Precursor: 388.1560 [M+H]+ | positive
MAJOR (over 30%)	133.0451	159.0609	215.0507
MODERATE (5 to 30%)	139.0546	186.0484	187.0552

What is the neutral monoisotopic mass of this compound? 387.1482. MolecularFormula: C21H22FNO5. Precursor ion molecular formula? C21H23FNO5+. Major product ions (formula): 215.0507 C13H8FO2+; 187.0552 C12H8FO+; 159.0609 C11H8F+. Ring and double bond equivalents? 11. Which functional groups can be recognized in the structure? carboxylic acid, amide, benzene ring, aryl fluoride. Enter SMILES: O=C(O)CCN(C(=O)c1ccc(Oc2cccc(F)c2)cc1)C1CCOCC1. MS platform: Bruker timsTOF Pro 2. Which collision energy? 60 eV. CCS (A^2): 195.8.
